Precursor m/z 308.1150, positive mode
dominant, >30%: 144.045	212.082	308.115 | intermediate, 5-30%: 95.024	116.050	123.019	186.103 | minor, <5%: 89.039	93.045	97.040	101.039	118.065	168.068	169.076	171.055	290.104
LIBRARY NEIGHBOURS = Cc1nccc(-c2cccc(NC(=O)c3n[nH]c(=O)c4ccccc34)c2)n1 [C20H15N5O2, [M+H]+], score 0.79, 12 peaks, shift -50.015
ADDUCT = [M+H]+
FORMULA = C16H13N5O2
FRAGMENTS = 212.082 C12H10N3O+; 186.103 C11H12N3+; 123.019 C5H3N2O2+; 97.040 C4H5N2O+; 95.024 C4H3N2O+
SMILES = Cc1nccc(-c2cccc(NC(=O)c3ccc(=O)[nH]n3)c2)n1
NAME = N-[3-(2-methylpyrimidin-4-yl)phenyl]-6-oxo-1,6-dihydropyridazine-3-carboxamide
INSTRUMENT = Bruker timsTOF Pro 2
COLLISION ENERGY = 20/40/60 eV combined
CCS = 180.3
